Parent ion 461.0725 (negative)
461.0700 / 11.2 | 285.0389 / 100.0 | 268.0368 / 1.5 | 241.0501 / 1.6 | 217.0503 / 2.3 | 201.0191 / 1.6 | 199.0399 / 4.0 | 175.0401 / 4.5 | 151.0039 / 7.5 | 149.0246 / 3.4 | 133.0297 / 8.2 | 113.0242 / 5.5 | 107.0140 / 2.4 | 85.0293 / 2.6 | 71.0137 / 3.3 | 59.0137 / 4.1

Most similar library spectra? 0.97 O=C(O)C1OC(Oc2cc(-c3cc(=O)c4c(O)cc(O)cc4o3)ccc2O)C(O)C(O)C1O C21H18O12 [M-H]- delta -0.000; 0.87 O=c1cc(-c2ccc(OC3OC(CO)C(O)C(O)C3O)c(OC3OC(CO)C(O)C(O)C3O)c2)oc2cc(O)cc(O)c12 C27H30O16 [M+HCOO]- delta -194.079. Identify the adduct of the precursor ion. [M-H]-. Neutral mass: 462.0798. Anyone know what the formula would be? C21H18O12. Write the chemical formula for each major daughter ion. 175.0401 C10H7O3-; 151.0039 C7H3O4-; 133.0297 C8H5O2-; 113.0242 C5H5O3-; 59.0137 C2H3O2-. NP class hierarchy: Shikimates and Phenylpropanoids > Flavonoids. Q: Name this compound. Luteolin-7-glucuronide. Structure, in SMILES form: c1cc(-c2cc(=O)c3c(O)cc(OC4OC(C(=O)O)C(O)C(O)C4O)cc3o2)cc(O)c1O. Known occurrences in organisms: Cynara cardunculus, Sonchus arvensis, Tanacetum parthenium, among others. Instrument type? Orbitrap ID-X. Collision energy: NCE 20/30/60 merged.
